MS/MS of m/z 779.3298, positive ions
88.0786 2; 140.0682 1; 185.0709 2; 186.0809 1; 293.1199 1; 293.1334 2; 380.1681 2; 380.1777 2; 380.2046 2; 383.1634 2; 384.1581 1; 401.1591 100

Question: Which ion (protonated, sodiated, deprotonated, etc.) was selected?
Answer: [2M+Na]+
Question: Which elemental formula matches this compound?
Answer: C21H22N4O3
Question: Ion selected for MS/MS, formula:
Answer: C42H44N8NaO6+
Question: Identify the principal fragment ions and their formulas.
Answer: 401.1591 C21H22N4NaO3+
Question: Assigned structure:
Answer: Cc1nc2ccc(C(=O)Nc3ccc(OCC(=O)N(C)C)cc3)cc2nc1C
Question: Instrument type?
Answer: Bruker timsTOF Pro 2
Question: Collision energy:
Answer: 60 eV
Question: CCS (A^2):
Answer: 280.3
